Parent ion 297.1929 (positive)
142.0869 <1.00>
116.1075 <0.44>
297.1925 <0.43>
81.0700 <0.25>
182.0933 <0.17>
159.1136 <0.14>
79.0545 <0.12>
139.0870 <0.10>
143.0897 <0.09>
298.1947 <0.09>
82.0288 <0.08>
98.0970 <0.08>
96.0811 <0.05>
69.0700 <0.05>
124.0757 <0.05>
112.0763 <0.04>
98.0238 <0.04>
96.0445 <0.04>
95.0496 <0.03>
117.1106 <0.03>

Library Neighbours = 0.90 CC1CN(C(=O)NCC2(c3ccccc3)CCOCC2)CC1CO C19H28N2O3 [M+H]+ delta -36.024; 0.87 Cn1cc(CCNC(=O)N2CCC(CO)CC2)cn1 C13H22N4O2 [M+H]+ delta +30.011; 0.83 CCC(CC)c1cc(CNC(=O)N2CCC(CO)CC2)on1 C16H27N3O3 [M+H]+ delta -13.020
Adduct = [M+H]+
Neutral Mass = 296.1848
Candidate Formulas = C14H24N4O3 (+2.6 ppm), C12H26F2N4S (+3.4 ppm), C12H21FN8 (-5.7 ppm), C14H27ClF2N2 (+8.6 ppm); 13 CHNOPSFCl formulas within 10 ppm
Formula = C14H24N4O3
Rdbe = 5
Smiles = CC(C)c1noc(CCNC(=O)N2CC(C)C(CO)C2)n1
Instrument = Bruker timsTOF Pro 2
Collision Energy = stepped 20/40/60 eV
Ccs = 173.3
